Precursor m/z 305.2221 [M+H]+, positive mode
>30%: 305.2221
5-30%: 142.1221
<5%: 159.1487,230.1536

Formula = C18H28N2O2
Smiles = COCCN1CCC(NC(=O)CCCc2ccccc2)CC1
Instrument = Orbitrap ID-X
Collision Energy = NCE 20
